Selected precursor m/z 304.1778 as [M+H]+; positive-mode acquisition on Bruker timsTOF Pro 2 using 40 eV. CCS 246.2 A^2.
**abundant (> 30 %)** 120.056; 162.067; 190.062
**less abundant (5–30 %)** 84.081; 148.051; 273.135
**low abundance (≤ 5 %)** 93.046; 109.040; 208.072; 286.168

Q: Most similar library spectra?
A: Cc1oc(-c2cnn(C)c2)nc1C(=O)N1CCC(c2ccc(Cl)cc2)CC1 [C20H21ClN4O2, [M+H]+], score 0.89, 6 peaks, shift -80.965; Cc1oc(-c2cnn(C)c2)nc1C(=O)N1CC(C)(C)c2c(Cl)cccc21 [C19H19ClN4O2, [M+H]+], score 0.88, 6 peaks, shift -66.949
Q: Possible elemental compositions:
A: C15H21N5O2 (+3.3 ppm), C12H25ClF3N3 (+5.3 ppm), C10H22ClN9 (+6.1 ppm), C12H25N5O2S (-7.8 ppm); 16 CHNOPSFCl formulas within 10 ppm
Q: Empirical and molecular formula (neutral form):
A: C15H21N5O2
Q: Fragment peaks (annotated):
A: 273.135 C14H17N4O2+; 190.062 C9H8N3O2+; 162.067 C8H8N3O+; 148.051 C7H6N3O+; 120.056 C6H6N3+; 84.081 C5H10N+
Q: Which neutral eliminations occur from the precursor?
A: CH5N (methylamine) to 273.135
Q: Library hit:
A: N-methyl-1-[5-methyl-2-(1-methyl-1H-pyrazol-4-yl)-1,3-oxazole-4-carbonyl]piperidin-3-amine
Q: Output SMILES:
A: CNC1CCCN(C(=O)c2nc(-c3cnn(C)c3)oc2C)C1
